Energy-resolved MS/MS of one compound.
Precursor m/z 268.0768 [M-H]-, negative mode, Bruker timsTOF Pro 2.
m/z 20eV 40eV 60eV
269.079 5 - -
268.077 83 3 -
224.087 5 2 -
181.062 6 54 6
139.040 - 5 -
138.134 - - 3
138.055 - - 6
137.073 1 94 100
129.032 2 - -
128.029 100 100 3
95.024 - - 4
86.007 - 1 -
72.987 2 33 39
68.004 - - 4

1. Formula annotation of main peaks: 128.029 C4H6N3S-
2. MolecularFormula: C11H15N3O3S
3. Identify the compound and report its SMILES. CCc1nnc(NC(=O)C2CCC(C(=O)O)C2)s1
